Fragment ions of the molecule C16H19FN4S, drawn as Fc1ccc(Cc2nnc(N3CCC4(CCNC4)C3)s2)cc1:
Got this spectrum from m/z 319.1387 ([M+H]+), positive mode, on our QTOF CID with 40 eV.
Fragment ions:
TALL, > 30 %:
109.045 [C7H6F+], 222.050 [C10H9FN3S+], 319.139 [C16H20FN4S+]
MEDIUM, 5–30 %:
110.097 [C7H12N+], 193.023 [C9H6FN2S+], 210.050 [C9H9FN3S+], 290.113 [C15H17FN3S+]
Ion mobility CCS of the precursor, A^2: 177.7
